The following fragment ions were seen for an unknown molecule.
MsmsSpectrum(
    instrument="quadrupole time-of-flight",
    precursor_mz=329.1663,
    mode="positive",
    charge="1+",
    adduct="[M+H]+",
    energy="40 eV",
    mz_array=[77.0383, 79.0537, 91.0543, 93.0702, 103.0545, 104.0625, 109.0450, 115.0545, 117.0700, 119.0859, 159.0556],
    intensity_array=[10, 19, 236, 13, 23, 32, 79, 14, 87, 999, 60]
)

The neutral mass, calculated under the [M+H]+ assumption, is 329.1663 - 1.0073 = 328.1590 Da.
Of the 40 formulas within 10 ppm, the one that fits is C19H21FN2O2 (+1.0 ppm, RDBE 10).
Explained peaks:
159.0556 C9H7N2O+, loss of C10H15FO
119.0859 C9H11+, loss of C10H11FN2O2
117.0700 C9H9+, loss of C10H13FN2O2
109.0450 C7H6F+, loss of C12H16N2O2; fluorobenzyl
104.0625 C8H8+, loss of C11H14FN2O2
91.0543 C7H7+, loss of C12H15FN2O2; benzyl/tropylium
Fragments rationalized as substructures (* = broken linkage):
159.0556 *NCC(=O)NCc1ccc(*)cc1
119.0859 *Cc1ccc(CC)cc1
117.0700 *Cc1ccc(CC)cc1
109.0450 *Cc1cccc(F)c1
These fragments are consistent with N-[(4-ethylphenyl)methyl]-2-[2-(3-fluorophenyl)acetamido]acetamide, C19H21FN2O2 (CCc1ccc(CNC(=O)CNC(=O)Cc2cccc(F)c2)cc1).
